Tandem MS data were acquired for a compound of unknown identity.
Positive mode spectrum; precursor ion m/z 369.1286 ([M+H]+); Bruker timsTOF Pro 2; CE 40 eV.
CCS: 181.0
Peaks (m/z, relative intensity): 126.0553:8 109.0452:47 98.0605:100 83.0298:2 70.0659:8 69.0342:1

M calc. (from [M+H]+): 369.1286 - 1.0073 = 368.1213 Da
Elemental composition C17H21FN2O4S (+1.9 ppm, RDBE 8), picked from 117 formulas within 10 ppm.
Working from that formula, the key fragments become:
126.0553 C6H8NO2+, loss of C11H14FNO2S
109.0452 C7H6F+, loss of C10H16N2O4S; fluorobenzyl
98.0605 C5H8NO+, loss of C12H14FNO3S
70.0659 C4H8N+, loss of C13H14FNO4S; pyrrolinium (proline/pyrrolidine immonium)
These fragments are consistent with N-(1,1-dioxo-1lambda6-thiolan-3-yl)-N-[(2-fluorophenyl)methyl]-2-(2-oxopyrrolidin-1-yl)acetamide, C17H21FN2O4S (O=C1CCCN1CC(=O)N(Cc1ccccc1F)C1CCS(=O)(=O)C1).
